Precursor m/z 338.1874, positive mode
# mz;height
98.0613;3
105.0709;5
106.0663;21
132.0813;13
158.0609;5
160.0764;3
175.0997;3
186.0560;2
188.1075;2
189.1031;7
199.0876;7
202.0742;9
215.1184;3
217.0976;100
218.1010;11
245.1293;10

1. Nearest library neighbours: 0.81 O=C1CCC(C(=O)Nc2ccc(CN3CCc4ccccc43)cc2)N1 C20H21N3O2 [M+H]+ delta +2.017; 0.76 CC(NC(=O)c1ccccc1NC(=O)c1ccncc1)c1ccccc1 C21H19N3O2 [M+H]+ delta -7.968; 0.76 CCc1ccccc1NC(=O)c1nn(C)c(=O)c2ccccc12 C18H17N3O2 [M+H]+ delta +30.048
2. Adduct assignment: [M+H]+
3. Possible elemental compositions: C10H24FN9OS (-2.2 ppm), C20H23N3O2 (+3.3 ppm), C12H24F5N3O2 (+3.7 ppm); 28 CHNOPSFCl formulas within 10 ppm
4. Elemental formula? C20H23N3O2
5. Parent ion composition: C20H24N3O2+
6. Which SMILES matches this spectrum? c1(C)cccc(C)c1NC(=O)N(C)C1CCN(c2ccccc2)C1=O
7. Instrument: Bruker timsTOF Pro 2
8. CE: 40 eV
9. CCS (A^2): 184.2
